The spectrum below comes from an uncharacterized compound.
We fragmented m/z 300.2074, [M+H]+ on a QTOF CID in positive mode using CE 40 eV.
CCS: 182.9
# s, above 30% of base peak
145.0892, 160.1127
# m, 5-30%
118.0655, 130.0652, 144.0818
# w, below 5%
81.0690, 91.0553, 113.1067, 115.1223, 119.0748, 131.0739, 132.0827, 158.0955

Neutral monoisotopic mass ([M+H]+): 300.2074 - 1.0073 = 299.2001 Da
10 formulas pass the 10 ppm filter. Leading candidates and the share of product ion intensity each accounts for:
C18H25N3O +1.2 ppm, 100%
C8H23F2N9O +2.5 ppm, 59%
C11H22FN9 +6.4 ppm, 87%
Note: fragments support C18H25N3O best. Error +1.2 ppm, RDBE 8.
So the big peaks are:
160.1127 C11H14N+, loss of C7H12N2O
145.0892 C10H11N+, loss of C8H15N2O
144.0818 C10H10N+, loss of C8H16N2O
131.0739 C9H9N+, loss of C9H17N2O
130.0652 C9H8N+, loss of C9H18N2O
118.0655 C8H8N+, loss of C10H18N2O
Bond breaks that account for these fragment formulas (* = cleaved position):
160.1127 *CNc1cccc2c1CCCC2
145.0892 *Nc1cccc2c1CCCC2
144.0818 *Nc1cccc2c1CCCC2
Confirmed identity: N-{[3-(3-methylbutyl)-1,2,4-oxadiazol-5-yl]methyl}-5,6,7,8-tetrahydronaphthalen-1-amine, C18H25N3O, CC(C)CCc1noc(CNc2cccc3c2CCCC3)n1
